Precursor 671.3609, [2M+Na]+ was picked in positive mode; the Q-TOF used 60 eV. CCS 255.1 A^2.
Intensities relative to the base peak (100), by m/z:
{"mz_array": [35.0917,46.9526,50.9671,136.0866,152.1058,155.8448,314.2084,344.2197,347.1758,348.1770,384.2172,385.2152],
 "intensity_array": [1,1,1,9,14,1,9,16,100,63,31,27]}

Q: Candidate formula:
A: C17H25FN2O3
Q: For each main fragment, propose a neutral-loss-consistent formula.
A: 152.1058 C9H14NO+
Q: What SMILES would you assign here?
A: COC(CNC(=O)NC1CCCCC1CO)c1ccc(F)cc1
